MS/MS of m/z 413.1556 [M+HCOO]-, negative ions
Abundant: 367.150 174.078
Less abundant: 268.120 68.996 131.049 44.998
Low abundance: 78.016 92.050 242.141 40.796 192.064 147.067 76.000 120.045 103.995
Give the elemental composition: C16H19F3N6O. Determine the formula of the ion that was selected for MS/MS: C17H20F3N6O3-. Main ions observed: 367.150 C16H18F3N6O-, 268.120 C14H14N5O-, 174.078 C8H8N5-, 92.050 C6H6N-, 78.016 C2H2F2N-, 68.996 CF3-. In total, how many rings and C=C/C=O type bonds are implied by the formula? 9. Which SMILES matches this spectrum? Cn1nccc1-c1ccc(N2CCC(C(=O)NCC(F)(F)F)CC2)nn1. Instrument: Orbitrap ID-X, MSn scans merged into one pseudo-MS2. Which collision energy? NCE 15/20/40/60 merged.
